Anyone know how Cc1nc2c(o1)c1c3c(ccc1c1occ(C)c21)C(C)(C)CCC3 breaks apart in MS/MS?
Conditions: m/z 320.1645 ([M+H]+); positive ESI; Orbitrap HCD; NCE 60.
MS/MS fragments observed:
high: m/z 320.164 305.141 304.133 290.117
mid: m/z 277.110 276.101 264.114 262.122 250.099 236.083
